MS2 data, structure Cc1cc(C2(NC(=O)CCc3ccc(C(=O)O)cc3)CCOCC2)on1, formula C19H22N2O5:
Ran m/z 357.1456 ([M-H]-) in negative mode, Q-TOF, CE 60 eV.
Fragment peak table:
94.0290 17 C5H4NO-
94.0654 11 C6H8N-
96.0446 7 C5H6NO-
106.0286 20
136.0635 28
152.0657 29
152.0731 100 C8H10NO2-
172.0018 27
181.1008 7
